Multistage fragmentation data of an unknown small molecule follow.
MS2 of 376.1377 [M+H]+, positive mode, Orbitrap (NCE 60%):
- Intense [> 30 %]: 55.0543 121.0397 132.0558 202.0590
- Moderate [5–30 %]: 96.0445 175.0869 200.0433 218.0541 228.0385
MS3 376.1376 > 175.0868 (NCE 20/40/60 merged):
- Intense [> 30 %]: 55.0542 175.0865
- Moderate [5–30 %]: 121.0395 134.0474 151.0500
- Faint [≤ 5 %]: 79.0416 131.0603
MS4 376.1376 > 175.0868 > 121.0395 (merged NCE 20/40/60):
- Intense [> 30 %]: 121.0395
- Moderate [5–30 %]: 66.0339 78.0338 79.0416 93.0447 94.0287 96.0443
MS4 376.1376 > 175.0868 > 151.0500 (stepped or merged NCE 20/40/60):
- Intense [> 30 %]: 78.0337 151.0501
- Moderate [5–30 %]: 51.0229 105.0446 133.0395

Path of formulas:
C18H17F3N5O+ -(C8H6F3N3)-> C10H11N2O+ -(C4H6)-> C6H5N2O+
formula: C18H16F3N5O
smiles: Cn1c(C(F)(F)F)nc2cncc(C(=O)N(CC3CC3)c3cccnc3)c21
